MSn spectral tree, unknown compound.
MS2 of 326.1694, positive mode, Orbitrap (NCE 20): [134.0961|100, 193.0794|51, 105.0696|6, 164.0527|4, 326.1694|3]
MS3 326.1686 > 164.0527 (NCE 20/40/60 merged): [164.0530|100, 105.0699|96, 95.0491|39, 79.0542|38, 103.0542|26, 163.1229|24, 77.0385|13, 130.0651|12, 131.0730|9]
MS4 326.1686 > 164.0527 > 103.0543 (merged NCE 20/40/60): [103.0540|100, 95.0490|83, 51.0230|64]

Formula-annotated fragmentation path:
C19H24N3S+ -(C10H14N2)-> C9H10NS+ -(CH3NS)-> C8H7+
Which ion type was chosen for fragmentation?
[M+H]+
Which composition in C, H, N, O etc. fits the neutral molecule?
C19H23N3S
Any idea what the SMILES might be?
Cc1cccc(N2CN(CCc3ccccc3)CNC2=S)c1C
